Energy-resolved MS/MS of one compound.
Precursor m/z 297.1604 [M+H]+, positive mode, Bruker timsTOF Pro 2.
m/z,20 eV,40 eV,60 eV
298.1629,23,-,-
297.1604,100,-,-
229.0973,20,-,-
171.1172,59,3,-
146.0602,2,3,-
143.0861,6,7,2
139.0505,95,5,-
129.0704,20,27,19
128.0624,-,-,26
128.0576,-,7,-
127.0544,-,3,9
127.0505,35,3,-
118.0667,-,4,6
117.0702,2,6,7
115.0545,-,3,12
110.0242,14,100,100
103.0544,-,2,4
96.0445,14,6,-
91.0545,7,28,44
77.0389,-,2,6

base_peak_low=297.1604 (C18H21N2O2+); base_peak_high=110.0242 (C5H4NO2+)
1. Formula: C18H20N2O2
2. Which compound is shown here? 5-methyl-3-{3-phenyl-octahydrocyclopenta[b]pyrrole-1-carbonyl}-1,2-oxazole
3. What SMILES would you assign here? Cc1cc(C(=O)N2CC(c3ccccc3)C3CCCC32)no1
